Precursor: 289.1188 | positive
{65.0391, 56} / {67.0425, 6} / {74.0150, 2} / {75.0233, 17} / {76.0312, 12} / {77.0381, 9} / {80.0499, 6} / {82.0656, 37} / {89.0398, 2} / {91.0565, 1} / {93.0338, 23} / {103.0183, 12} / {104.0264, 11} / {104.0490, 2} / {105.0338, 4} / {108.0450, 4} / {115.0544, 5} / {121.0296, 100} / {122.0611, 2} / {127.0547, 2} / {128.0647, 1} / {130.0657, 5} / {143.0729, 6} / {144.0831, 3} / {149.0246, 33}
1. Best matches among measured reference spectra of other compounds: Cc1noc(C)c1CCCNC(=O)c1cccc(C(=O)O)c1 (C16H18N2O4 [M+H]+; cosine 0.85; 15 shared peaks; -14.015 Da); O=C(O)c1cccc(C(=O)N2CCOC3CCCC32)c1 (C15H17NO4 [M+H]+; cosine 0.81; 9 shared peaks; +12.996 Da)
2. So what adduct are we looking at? [M+H]+
3. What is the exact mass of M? 288.1110
4. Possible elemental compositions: C15H22ClFS (+0.2 ppm), C15H16N2O4 (+1.8 ppm), C13H18F2N2OS (+2.5 ppm), C11H23F2O2PS (-3.2 ppm), C9H17N6O3P (+5.4 ppm); 38 CHNOPSFCl formulas within 10 ppm
5. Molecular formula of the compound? C15H16N2O4
6. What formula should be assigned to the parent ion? C15H17N2O4+
7. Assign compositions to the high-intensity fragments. 149.0246 C8H5O3+, 121.0296 C7H5O2+, 82.0656 C5H8N+
8. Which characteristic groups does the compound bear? carboxylic acid; amide; benzene ring
9. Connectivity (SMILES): Cc1noc(C)c1CCNC(=O)c1cccc(C(=O)O)c1
10. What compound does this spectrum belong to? 3-{[2-(3,5-dimethyl-1,2-oxazol-4-yl)ethyl]carbamoyl}benzoic acid
11. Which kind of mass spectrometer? Bruker timsTOF Pro 2
12. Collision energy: 60 eV
13. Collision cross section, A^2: 163.5
